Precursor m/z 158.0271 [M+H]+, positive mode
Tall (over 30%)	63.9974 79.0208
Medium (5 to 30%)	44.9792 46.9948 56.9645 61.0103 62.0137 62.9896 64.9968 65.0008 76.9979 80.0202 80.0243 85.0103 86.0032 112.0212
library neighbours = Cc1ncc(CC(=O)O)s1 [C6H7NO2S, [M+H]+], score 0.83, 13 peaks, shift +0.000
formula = C6H7NO2S
fragments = 112.0212 C5H6NS+
instrument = Orbitrap ID-X
collision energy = NCE 60
